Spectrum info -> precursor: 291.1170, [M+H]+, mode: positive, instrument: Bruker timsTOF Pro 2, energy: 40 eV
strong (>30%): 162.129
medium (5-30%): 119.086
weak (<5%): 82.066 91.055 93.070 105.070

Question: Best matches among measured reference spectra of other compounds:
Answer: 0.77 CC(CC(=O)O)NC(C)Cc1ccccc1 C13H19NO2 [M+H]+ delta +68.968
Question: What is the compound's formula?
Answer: C15H18N2O2S
Question: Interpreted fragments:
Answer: 162.129 C11H16N+; 119.086 C9H11+; 91.055 C7H7+
Question: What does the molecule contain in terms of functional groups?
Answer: carboxylic acid; tertiary amine; pyrrolidine; thiazole
Question: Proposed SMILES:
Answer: O=C(O)c1csc(CN2CC3C4C=CC(CC4)C3C2)n1
